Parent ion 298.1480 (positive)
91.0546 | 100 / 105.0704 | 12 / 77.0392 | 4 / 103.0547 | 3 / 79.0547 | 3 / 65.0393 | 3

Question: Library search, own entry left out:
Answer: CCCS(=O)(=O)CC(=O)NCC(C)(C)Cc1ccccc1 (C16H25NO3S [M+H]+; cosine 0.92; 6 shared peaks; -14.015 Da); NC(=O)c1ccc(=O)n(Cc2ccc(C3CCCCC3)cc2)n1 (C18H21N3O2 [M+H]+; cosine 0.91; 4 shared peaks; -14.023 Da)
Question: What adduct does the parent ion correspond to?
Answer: [M+H]+
Question: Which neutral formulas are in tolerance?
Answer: C15H23NO3S (+2.9 ppm), C13H25F2NS2 (+3.6 ppm), C16H16FN5 (+5.9 ppm), C14H26Cl2FN (-6.4 ppm), C12H27NO3S2 (-8.5 ppm); 19 CHNOPSFCl formulas within 10 ppm
Question: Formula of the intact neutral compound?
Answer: C15H23NO3S
Question: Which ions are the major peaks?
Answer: 105.0704 C8H9+, 103.0547 C8H7+, 91.0546 C7H7+, 79.0547 C6H7+, 77.0392 C6H5+, 65.0393 C5H5+
Question: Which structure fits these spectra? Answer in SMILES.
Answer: CC(C)C(CNC1CS(=O)(=O)CC1O)c1ccccc1
Question: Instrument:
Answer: Bruker timsTOF Pro 2
Question: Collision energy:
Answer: 60 eV
